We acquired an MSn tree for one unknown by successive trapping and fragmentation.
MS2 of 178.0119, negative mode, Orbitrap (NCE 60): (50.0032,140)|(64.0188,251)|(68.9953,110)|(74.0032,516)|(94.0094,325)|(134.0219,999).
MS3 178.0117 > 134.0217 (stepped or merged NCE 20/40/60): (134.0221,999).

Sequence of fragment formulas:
C6H3F3NO2- -(CO2)-> C5H3F3N-
ADDUCT: [M-H]-
FORMULA: C6H4F3NO2
NAME: 5-(trifluoromethyl)-1H-pyrrole-3-carboxylic acid
SMILES: FC(F)(F)c1cc(C(=O)O)c[nH]1
